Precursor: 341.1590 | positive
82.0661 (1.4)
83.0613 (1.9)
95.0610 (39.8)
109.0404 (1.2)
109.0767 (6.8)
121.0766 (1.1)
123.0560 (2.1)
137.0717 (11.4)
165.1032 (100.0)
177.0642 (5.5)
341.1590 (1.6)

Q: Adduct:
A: [M+H]+
Q: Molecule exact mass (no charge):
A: 340.1511
Q: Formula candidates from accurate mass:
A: C16H19F3N4O (+1.8 ppm), C10H21FN6O6 (+3.1 ppm), C13H28N2O4S2 (+7.9 ppm); 49 CHNOPSFCl formulas within 10 ppm
Q: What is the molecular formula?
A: C16H19F3N4O
Q: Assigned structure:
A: FC(F)(F)c1cccnc1CNC1CCCOC1c1cnn(C)c1
Q: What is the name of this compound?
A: (2R,3S)-2-(1-methyl-1H-pyrazol-4-yl)-N-{[3-(trifluoromethyl)pyridin-2-yl]methyl}oxan-3-amine
Q: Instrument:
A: Bruker timsTOF Pro 2
Q: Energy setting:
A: 20/40/60 eV combined
Q: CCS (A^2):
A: 175.3
